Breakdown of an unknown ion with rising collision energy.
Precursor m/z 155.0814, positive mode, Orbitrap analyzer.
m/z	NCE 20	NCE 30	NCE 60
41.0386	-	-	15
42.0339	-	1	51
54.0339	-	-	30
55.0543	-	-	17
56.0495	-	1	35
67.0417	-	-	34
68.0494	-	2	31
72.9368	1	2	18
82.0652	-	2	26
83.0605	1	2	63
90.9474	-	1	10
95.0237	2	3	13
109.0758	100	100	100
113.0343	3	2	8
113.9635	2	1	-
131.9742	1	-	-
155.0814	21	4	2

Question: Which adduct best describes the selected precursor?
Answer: [M+H]+
Question: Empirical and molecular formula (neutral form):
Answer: C7H10N2O2
Question: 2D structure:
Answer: n1(C(C)C(=O)O)cc(C)cn1
Question: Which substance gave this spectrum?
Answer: 2-(4-methyl-1H-pyrazol-1-yl)propanoic acid
